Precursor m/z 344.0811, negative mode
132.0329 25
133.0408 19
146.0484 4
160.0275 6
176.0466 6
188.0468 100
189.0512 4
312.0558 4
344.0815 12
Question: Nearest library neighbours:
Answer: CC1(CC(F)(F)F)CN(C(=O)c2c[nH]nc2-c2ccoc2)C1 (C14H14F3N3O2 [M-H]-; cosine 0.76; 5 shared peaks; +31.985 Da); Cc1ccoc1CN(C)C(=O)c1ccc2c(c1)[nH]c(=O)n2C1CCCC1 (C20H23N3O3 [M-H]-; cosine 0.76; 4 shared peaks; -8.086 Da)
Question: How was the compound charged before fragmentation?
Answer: [M-H]-
Question: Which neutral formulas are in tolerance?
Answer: C17H16ClN3O3 (+1.0 ppm), C11H16F4N3O3P (+5.3 ppm), C12H18F3NO5S (+7.5 ppm), C12H13F6N3O2 (-8.2 ppm); 82 CHNOPSFCl formulas within 10 ppm
Question: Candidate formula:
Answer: C17H16ClN3O3
Question: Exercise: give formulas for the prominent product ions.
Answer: 312.0558 C16H11ClN3O2-, 188.0468 C9H6N3O2-, 176.0466 C8H6N3O2-, 133.0408 C7H5N2O-
Question: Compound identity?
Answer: N-[2-(3-chlorophenyl)-2-methoxyethyl]-2-oxo-2,3-dihydro-1H-1,3-benzodiazole-5-carboxamide
Question: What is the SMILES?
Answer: [nH]1c(=O)[nH]c2cc(C(=O)NCC(OC)c3cccc(Cl)c3)ccc12
Question: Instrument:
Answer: Bruker timsTOF Pro 2
Question: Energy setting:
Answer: 40 eV
Question: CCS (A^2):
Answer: 190.9
